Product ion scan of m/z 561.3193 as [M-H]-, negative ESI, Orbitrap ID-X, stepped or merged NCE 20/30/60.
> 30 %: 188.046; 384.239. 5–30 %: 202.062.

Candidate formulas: C31H42N6O4 (-0.3 ppm), C21H48FN6O8P (+1.9 ppm), C24H44F6N6S (+2.4 ppm), C19H45F2N10O5P (-2.5 ppm), C32H38N10 (-2.7 ppm); 122 CHNOPSFCl formulas within 5 ppm. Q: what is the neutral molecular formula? C31H42N6O4. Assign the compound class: Piperazines. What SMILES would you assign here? COc1cc2c(N3CCN(C(=O)Nc4ccc(OC(C)C)cc4)CC3)ncnc2cc1OCCCN1CCCCC1. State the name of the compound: Tandutinib.
